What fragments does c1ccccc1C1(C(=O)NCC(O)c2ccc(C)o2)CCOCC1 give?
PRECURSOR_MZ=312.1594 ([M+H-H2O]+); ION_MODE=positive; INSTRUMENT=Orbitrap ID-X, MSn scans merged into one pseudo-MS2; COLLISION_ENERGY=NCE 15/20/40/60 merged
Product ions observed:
m/z  интенсивность
51.023  5
65.038  11
77.038  5
91.054  56
95.049  5
103.054  19
105.070  16
115.054  7
116.062  4
117.070  15
124.076  5
128.062  13
131.085  31
143.085  12
161.096  100
312.159  21
